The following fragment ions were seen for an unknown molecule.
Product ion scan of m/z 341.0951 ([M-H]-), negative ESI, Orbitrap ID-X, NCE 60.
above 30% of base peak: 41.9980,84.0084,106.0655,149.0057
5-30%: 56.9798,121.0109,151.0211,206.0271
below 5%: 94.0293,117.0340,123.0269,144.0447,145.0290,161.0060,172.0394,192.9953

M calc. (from [M-H]-): 341.0951 + 1.0073 = 342.1024 Da
5 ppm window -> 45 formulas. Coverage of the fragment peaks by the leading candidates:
C11H15FN8O2S +0.3 ppm, 99%
C13H18F4N2O2S -0.4 ppm, 93%
C12H19N6O2PS -1.2 ppm, 99%
C10H14N8O6 -3.7 ppm, 88%
C18H18N2O3S -4.2 ppm, 99%
Rather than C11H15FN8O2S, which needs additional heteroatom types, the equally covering C18H18N2O3S is selected (-4.2 ppm, RDBE 11).
How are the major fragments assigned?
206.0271 C10H8NO2S-, loss of C8H9NO
149.0057 C8H5OS-, loss of C10H12N2O2
106.0655 C7H8N-, loss of C11H9NO3S
84.0084 C3H2NO2-, loss of C15H15NOS
41.9980 CNO-, loss of C17H17NO2S; cyanate
The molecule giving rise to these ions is Cc1ccccc1NC(=O)NCC(O)c1ccc(-c2ccco2)s1 (C18H18N2O3S).
